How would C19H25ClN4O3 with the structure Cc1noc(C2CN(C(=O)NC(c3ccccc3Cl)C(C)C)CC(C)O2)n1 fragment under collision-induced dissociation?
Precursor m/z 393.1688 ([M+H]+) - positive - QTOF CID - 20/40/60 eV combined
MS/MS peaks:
mz,intensity
83.025,63
89.039,22
100.076,85
125.016,999
139.031,45
152.046,46
167.063,209
184.109,190
210.088,264
227.114,318
393.169,46
CCS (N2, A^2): 187.2
